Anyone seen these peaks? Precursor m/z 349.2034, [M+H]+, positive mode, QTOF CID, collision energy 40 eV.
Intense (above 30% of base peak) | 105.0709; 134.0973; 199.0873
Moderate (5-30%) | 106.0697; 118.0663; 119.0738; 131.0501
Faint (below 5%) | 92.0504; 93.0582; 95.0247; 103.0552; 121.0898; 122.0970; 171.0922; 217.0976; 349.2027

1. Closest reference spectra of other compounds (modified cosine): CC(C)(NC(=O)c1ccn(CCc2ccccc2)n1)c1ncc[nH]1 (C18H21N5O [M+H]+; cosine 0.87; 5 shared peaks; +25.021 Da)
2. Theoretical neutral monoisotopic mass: 348.1950
3. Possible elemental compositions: C13H26ClFN8 (+2.4 ppm), C21H24N4O (+3.2 ppm), C13H28N6O3S (+5.1 ppm), C18H28N4OS (-6.5 ppm), C18H34ClO2P (-6.8 ppm); 33 CHNOPSFCl formulas within 10 ppm
4. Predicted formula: C21H24N4O
5. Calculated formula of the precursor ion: C21H25N4O+
6. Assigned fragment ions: 199.0873 C12H11N2O+; 134.0973 C9H12N+; 119.0738 C8H9N+; 118.0663 C8H8N+; 105.0709 C8H9+
7. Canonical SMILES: CC(C)(CNC(=O)c1ccn(CCc2ccccc2)n1)c1ccccn1
